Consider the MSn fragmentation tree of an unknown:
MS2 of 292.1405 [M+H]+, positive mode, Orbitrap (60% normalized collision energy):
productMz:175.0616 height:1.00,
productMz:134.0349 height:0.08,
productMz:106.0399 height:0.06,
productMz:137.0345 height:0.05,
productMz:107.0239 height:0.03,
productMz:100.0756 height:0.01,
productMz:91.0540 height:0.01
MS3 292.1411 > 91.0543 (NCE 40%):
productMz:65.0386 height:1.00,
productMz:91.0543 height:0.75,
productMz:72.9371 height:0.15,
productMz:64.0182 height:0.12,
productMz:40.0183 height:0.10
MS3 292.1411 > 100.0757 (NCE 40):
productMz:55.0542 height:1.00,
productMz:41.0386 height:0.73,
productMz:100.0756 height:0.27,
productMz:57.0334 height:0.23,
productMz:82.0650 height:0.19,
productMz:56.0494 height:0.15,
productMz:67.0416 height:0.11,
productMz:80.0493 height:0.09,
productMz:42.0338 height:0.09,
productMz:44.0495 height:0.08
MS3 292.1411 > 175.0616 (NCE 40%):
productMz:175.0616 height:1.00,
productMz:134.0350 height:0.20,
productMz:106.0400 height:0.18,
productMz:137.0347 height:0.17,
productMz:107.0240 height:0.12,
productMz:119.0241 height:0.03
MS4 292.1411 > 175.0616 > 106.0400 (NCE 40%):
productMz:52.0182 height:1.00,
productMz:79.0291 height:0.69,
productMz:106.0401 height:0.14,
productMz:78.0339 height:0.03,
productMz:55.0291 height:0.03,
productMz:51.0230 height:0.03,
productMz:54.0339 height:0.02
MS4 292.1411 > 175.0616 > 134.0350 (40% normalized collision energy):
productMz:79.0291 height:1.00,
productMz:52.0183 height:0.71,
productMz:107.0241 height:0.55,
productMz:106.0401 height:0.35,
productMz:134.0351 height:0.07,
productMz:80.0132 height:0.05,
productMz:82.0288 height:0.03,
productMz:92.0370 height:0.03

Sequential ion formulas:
C13H18N5O3+ -(C8H8N4O2)-> C5H10NO+
C13H18N5O3+ -(C5H11NO2)-> C8H7N4O+ -(C2H3N)-> C6H4N3O+
Provide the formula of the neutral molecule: C13H17N5O3
Structure, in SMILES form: Cc1nc2ccc(NC(=O)N3CC(O)CC3CO)cn2n1
